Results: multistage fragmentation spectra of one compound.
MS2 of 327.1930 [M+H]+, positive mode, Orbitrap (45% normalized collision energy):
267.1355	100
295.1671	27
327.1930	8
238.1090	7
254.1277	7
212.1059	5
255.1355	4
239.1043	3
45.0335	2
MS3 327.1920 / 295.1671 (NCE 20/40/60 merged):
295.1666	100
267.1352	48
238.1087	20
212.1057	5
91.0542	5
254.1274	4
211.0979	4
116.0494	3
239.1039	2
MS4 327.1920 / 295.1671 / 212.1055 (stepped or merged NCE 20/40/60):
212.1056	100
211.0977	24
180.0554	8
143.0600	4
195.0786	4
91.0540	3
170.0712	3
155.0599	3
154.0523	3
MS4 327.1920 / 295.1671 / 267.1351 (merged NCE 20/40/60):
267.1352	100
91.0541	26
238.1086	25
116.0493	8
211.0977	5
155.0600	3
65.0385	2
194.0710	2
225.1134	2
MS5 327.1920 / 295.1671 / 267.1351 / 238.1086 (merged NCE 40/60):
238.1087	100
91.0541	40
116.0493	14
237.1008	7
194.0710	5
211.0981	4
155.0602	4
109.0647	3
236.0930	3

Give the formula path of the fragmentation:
C17H23N6O+, minus CH4O gives C16H19N6+, minus C2H4 gives C14H15N6+, minus CH3N gives C13H12N5+
Provide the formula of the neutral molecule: C17H22N6O. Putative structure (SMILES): Cc1ccccc1Nc1nc(NCCCOC)nc2c1cnn2C.
